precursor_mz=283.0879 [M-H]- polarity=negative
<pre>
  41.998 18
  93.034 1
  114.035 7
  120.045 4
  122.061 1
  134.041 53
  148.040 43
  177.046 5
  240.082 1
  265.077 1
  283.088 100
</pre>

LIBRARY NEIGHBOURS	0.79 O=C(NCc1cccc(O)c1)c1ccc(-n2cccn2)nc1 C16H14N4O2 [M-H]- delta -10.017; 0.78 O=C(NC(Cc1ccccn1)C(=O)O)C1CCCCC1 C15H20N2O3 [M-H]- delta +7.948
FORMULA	C16H13FN2O2
PRECURSOR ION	C16H12FN2O2-
FRAGMENTS	177.046 C9H6FN2O-; 148.040 C8H6NO2-; 134.041 C8H5FN-; 114.035 C8H4N-; 41.998 CNO-
SMILES	[nH]1c(C(=O)NCc2cccc(O)c2)cc2cc(F)ccc12
INSTRUMENT	Orbitrap ID-X
COLLISION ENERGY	NCE 20/30/60 merged
